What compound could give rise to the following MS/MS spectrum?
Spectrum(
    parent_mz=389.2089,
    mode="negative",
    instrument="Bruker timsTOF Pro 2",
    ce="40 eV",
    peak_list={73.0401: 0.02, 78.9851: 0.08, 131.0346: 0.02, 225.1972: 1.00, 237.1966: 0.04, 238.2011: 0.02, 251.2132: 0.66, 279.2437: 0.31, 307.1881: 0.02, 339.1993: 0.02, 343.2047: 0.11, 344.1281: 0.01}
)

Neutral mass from [M+HCOO]-: 389.2089 - 44.9982 = 344.2107 Da.
Elemental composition C17H32N2O3S (-7.7 ppm, RDBE 3), picked from 27 formulas within 10 ppm.
Observed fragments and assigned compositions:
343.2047 C17H31N2O3S-, loss of formic acid from the adduct (CH2O2)
279.2437 C17H31N2O-, loss of CH2O4S
251.2132 C15H27N2O-, loss of C3H6O4S
225.1972 C13H25N2O-, loss of C5H8O4S
78.9851 CH3O2S-, loss of C17H30N2O3
Substructure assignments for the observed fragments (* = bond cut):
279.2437 *CCN(CC*)CC(=O)NC1CCCC(C(C)(C)C)CC1
225.1972 *N(*)CC(=O)NC1CCCC(C(C)(C)C)CC1
The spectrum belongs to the C17H32N2O3S compound CC(C)(C)C1CCCC(NC(=O)CN2CCS(=O)(=O)CC2)CC1.
